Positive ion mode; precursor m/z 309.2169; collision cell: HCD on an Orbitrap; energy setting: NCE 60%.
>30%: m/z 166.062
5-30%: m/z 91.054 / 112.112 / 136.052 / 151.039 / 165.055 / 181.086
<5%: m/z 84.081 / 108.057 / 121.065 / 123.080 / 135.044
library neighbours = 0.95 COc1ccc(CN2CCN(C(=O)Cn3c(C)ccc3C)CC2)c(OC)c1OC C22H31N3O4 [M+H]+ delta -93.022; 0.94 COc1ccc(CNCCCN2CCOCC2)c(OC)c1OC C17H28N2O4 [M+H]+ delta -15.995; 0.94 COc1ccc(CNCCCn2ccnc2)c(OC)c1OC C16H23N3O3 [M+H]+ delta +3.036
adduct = [M+H]+
formula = C17H28N2O3
fragments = 181.086 C10H13O3+; 166.062 C9H10O3+; 165.055 C9H9O3+; 151.039 C8H7O3+; 136.052 C8H8O2+; 135.044 C8H7O2+; 112.112 C7H14N+; 91.054 C7H7+
name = 1-(1-ethylpyrrolidin-2-yl)-N-(2,3,4-trimethoxybenzyl)methanamine
smiles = CCN1CCCC1CNCc1ccc(OC)c(OC)c1OC
